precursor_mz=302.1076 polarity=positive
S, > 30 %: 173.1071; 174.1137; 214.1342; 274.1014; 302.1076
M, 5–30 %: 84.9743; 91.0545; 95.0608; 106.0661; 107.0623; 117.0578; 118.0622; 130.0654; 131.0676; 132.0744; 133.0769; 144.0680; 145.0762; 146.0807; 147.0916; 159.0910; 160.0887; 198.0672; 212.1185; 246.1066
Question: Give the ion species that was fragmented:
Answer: [M+H]+
Question: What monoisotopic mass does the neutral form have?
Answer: 301.0997
Question: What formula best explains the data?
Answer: C14H15N5OS
Question: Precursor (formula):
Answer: C14H16N5OS+
Question: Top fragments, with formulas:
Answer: 174.1137 C11H14N2+; 173.1071 C11H13N2+; 147.0916 C9H11N2+
Question: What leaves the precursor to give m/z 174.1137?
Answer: C3H2N3OS
Question: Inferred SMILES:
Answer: Cn1nccc1C1=CC2CCC(C1)N2C(=O)c1csnn1
Question: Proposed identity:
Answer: 3-(1-methyl-1H-pyrazol-5-yl)-8-(1,2,3-thiadiazole-4-carbonyl)-8-azabicyclo[3.2.1]oct-2-ene
Question: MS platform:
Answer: Bruker timsTOF Pro 2
Question: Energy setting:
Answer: 20/40/60 eV combined
Question: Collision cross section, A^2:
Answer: 171.6
